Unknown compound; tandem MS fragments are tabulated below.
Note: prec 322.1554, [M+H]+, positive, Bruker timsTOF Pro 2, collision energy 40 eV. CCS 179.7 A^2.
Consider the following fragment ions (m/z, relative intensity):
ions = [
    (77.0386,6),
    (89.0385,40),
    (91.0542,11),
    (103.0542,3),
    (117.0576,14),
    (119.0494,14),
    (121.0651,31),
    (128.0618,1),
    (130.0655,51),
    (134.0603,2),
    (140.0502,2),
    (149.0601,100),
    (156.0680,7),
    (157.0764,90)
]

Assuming [M+H]+, subtracting the adduct gives 322.1554 - 1.0073 = 321.1481 Da for the neutral.
formula_candidates=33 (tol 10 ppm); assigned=C19H19N3O2; error=+1.2 ppm; rdbe=12
How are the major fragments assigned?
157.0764 C10H9N2+, loss of C9H11NO2
149.0601 C9H9O2+, loss of C10H11N3
130.0655 C9H8N+, loss of C10H12N2O2
121.0651 C8H9O+, loss of C11H11N3O
119.0494 C8H7O+, loss of C11H13N3O
117.0576 C8H7N+, loss of C11H13N2O2
89.0385 C7H5+, loss of C12H15N3O2
Substructures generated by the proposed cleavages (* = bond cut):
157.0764 *Cc1ccccc1-n1cccn1
149.0601 *C(=O)c1cccc(COC)c1
121.0651 *c1cccc(COC)c1
119.0494 *c1cccc(COC)c1
Solution: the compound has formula C19H19N3O2 and SMILES COCc1cccc(C(=O)NCc2ccccc2-n2cccn2)c1.
Be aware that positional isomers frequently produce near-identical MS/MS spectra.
